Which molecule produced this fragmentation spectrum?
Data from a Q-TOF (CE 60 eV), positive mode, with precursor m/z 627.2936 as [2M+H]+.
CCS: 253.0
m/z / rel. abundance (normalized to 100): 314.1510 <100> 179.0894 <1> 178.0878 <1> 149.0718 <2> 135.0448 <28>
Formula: C17H19N3O3
Name: N-[(1,3-dioxaindan-5-yl)methyl]-N-methyl-5H,6H,7H,8H-imidazo[1,5-a]pyridine-6-carboxamide
Smiles: CN(Cc1ccc2c(c1)OCO2)C(=O)C1CCc2cncn2C1
